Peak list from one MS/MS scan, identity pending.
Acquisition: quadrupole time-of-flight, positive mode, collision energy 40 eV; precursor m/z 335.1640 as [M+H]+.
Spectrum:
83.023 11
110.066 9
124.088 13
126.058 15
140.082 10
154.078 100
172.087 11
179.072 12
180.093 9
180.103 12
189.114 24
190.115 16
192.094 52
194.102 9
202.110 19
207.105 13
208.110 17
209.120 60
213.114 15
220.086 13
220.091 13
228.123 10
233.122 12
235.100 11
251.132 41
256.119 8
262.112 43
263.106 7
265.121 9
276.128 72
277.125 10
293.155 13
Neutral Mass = 334.1554
Precursor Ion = C15H20FN6O2+
Fragments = 276.128 C13H15FN5O+, 209.120 C10H14FN4+, 154.078 C7H9FN3+
Formula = C15H19FN6O2
Rdbe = 9
Groups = amide; aniline nitrogen; pyrrolidine; pyrimidine; aryl fluoride
Smiles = C(C)(=O)NC1(c2nc(C)no2)CCN(c2ncnc(CC)c2F)C1
Name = N-[1-(6-ethyl-5-fluoropyrimidin-4-yl)-3-(3-methyl-1,2,4-oxadiazol-5-yl)pyrrolidin-3-yl]acetamide
